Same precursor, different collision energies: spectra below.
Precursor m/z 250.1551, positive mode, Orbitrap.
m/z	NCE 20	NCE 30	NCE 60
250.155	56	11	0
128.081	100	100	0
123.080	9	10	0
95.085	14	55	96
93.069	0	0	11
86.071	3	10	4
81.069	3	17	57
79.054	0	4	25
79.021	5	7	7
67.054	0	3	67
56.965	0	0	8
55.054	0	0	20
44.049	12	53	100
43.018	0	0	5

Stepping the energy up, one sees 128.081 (C5H10N3O+) lose its lead to 44.049 (C2H6N+).
ADDUCT	[M+H-H2O]+
FORMULA	C13H21N3O3
SMILES	Cc1nc(CN(C)C(=O)CC2CCCCC2O)no1
